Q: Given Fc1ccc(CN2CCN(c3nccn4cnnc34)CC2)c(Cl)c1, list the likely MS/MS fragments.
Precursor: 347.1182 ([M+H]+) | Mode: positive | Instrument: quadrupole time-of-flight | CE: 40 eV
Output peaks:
Dominant [above 30% of base peak]: m/z 143.0065,162.0780
Intermediate [5-30%]: m/z 135.0669,136.0630,188.0934
Minor [below 5%]: m/z 121.0514,203.1047
Ion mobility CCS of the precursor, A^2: 180.4
